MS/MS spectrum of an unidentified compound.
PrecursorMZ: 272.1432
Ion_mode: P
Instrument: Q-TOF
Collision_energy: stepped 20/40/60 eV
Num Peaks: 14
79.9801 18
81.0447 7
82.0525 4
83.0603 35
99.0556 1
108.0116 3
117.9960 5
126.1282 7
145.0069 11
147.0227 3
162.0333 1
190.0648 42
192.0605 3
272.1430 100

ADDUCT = [M+H]+
NEUTRAL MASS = 271.1354
PRECURSOR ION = C12H22N3O2S+
FORMULA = C12H21N3O2S
GROUPS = sulfonamide; pyrazole
SMILES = CCN(C1CCCCC1)S(=O)(=O)c1cnn(C)c1
